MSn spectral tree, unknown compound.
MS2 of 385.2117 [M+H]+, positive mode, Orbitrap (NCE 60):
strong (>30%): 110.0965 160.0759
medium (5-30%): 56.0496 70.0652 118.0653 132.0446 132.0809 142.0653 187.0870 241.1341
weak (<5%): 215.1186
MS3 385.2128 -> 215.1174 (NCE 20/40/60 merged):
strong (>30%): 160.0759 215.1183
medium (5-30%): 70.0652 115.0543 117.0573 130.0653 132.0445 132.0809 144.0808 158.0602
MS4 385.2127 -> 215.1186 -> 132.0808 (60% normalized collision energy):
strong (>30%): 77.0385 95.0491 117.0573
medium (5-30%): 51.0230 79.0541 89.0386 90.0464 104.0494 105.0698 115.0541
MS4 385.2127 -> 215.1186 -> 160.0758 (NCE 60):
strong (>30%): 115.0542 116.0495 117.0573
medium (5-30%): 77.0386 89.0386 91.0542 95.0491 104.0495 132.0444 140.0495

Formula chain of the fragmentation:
C22H29N2O4+ -(C9H14O3)-> C13H15N2O+ -(C4H5NO)-> C9H10N+
C22H29N2O4+ -(C9H14O3)-> C13H15N2O+ -(C3H5N)-> C10H10NO+
Assigned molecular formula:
C22H28N2O4
Proposed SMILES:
CCC1CN2CCC3(C(=O)Nc4ccccc43)C2CC1C(=COC)C(=O)OC
The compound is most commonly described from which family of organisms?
Rubiaceae
